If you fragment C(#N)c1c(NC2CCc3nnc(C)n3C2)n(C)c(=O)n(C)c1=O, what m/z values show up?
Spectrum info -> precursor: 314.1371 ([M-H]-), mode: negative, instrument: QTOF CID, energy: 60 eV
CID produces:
{"ms2": [[64.0065,82.7,"C3N2-"],[65.0143,64.7,"C3HN2-"],[65.9985,21.0],[79.0299,53.4,"C4H3N2-"],[105.0459,29.0,"C6H5N2-"],[122.0357,46.4,"C5H4N3O-"],[146.0359,21.0,"C7H4N3O-"],[150.0307,33.9,"C6H4N3O2-"],[176.0459,23.3,"C8H6N3O2-"],[177.0415,100.0,"C7H5N4O2-"],[179.0568,43.3,"C7H7N4O2-"],[200.0937,32.8]]}
Ion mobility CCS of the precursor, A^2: 174.9
